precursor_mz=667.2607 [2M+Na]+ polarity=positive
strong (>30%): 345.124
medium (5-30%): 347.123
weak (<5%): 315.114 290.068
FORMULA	C16H22N2O3S
INSTRUMENT	Bruker timsTOF Pro 2
COLLISION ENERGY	40 eV
CCS	251.1
